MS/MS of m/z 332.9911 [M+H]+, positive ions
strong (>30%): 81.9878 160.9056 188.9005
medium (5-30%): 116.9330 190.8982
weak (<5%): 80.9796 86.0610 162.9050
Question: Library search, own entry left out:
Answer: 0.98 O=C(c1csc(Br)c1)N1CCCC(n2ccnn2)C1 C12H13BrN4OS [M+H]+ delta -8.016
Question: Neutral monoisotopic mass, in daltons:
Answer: 331.9830
Question: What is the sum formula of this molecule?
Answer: C11H13BrN2O3S
Question: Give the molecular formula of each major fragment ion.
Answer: 188.9005 C5H2BrOS+, 160.9056 C4H2BrS+, 81.9878 C4H2S+
Question: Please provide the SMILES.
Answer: CNC(=O)C1CN(C(=O)c2csc(Br)c2)CCO1
Question: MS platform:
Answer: Bruker timsTOF Pro 2
Question: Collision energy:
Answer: 60 eV
Question: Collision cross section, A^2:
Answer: 162.6
